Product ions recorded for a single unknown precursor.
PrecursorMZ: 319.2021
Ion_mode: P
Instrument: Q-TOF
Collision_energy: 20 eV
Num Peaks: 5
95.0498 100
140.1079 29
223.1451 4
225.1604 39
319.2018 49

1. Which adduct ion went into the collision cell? [M+H]+
2. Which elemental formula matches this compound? C18H26N2O3
3. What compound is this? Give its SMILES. Cc1ccc(CN(C(=O)CN2CCOC3CCCC32)C2CC2)o1
